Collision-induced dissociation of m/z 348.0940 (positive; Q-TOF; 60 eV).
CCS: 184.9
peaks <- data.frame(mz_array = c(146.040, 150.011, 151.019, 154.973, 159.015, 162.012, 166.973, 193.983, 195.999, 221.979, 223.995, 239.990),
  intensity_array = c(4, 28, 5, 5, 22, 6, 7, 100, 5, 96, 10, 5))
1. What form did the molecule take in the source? [M+H]+
2. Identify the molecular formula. C17H18ClN3OS
3. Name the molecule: 4-[(3aR,6aS)-5-methyl-octahydropyrrolo[3,4-c]pyrrole-2-carbonyl]-2-(3-chlorophenyl)-1,3-thiazole
4. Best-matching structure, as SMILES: CN1CC2CN(C(=O)c3csc(-c4cccc(Cl)c4)n3)CC2C1
